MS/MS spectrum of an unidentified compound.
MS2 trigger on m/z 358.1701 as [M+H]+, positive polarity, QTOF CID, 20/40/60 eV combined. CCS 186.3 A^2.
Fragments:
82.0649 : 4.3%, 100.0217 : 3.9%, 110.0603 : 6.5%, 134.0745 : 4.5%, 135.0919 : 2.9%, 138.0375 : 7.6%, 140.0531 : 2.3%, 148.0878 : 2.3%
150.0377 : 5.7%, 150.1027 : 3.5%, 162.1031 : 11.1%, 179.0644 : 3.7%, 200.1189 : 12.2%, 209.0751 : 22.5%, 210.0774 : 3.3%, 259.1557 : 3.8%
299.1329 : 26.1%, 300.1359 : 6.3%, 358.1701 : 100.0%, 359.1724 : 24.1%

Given [M+H]+, one obtains M = 358.1701 - 1.0073 = 357.1628 Da.
51 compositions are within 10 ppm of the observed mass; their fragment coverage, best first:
C18H23N5OS +1.4 ppm, 79%
C15H24FN5O2S -1.8 ppm, 60%
C16H28N3O2PS -3.3 ppm, 58%
C17H28ClN3OS -3.7 ppm, 50%
C18H23N5OS (+1.4 ppm, RDBE 10) gives the best fit to the product ions.
Peak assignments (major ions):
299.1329 C16H19N4S+, loss of C2H5NO
209.0751 C10H13N2OS+, loss of C8H11N3
200.1189 C12H14N3+, loss of C6H10N2OS
162.1031 C9H12N3+, loss of C9H12N2OS
150.0377 C8H8NS+, loss of C10H16N4O
138.0375 C7H8NS+, loss of C11H16N4O
110.0603 C6H8NO+, loss of C12H16N4S
100.0217 C4H6NS+, loss of C14H18N4O
82.0649 C5H8N+, loss of C13H16N4OS
Fragments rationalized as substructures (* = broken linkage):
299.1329 *C1(c2nc(C)cs2)CCN(c2ncnc3c2CCCC3)C1
209.0751 *CCC(C*)(NC(C)=O)c1nc(C)cs1
200.1189 *C1(*)CCN(c2ncnc3c2CCCC3)C1
100.0217 *c1nc(C)cs1
Final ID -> CC(=O)NC1(c2nc(C)cs2)CCN(c2ncnc3c2CCCC3)C1 | C18H23N5OS
